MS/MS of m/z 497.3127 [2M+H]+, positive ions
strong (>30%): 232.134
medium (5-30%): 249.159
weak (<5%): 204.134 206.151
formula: C14H20N2O2
fragments: 249.159 C14H21N2O2+, 232.134 C14H18NO2+
rdbe: 6
smiles: CCC(C)(C)C(=O)Nc1ccc(C)c(C(N)=O)c1
name: 5-(2,2-dimethylbutanamido)-2-methylbenzamide
instrument: Bruker timsTOF Pro 2
collision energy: 40 eV
ccs: 223.7
